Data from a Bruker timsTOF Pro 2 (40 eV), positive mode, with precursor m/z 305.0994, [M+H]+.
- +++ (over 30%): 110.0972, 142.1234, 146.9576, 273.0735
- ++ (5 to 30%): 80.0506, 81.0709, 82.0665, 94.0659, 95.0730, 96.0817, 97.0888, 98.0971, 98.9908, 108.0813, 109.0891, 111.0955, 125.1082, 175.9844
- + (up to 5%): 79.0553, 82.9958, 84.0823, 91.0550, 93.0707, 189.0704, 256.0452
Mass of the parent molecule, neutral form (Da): 304.0915. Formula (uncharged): C12H20N2O3S2. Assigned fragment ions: 273.0735 C11H17N2O2S2+; 146.9576 C4H3O2S2+; 142.1234 C8H16NO+; 110.0972 C7H12N+; 109.0891 C7H11N+; 108.0813 C7H10N+; 98.0971 C6H12N+; 82.0665 C5H8N+. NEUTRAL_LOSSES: CH4O (methanol) to 273.0735. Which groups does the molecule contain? methoxy; secondary amine; sulfonamide; piperidine; thiophene. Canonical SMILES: COCC1(CNS(=O)(=O)c2cccs2)CCNCC1.
